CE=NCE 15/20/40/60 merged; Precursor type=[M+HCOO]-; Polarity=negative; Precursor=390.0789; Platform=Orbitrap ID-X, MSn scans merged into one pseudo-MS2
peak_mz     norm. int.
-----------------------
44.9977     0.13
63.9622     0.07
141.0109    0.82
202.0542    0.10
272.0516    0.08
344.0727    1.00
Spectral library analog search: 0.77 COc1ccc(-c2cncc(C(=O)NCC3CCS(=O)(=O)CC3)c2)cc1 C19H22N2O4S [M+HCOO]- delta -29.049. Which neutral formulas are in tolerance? C15H20ClNO4S (+1.6 ppm), C13H22ClF2NOS2 (+2.2 ppm), C8H15Cl2F2N9 (+3.3 ppm), C21H15NO2S (-4.8 ppm); 45 CHNOPSFCl formulas within 5 ppm. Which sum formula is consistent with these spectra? C15H20ClNO4S. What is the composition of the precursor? C16H21ClNO6S-. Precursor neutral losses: CH2O2 (formic acid from the adduct) to 344.0727. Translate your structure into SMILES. Cc1ccc(Cl)c(OC(C)C(=O)NC2CCS(=O)(=O)CC2)c1.
